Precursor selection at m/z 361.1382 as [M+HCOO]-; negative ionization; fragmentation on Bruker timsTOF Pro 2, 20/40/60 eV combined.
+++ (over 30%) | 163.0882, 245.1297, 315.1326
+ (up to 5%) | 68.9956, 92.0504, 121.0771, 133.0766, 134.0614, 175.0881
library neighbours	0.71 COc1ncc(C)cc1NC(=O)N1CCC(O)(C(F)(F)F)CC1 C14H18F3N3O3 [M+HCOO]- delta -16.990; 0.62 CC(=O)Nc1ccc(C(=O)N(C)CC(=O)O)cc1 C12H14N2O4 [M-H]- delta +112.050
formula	C15H19F3N2O2
fragments	315.1326 C15H18F3N2O2-, 245.1297 C14H17N2O2-, 163.0882 C9H11N2O-
smiles	CC(=O)Nc1ccccc1CN1CCC(O)(C(F)(F)F)CC1
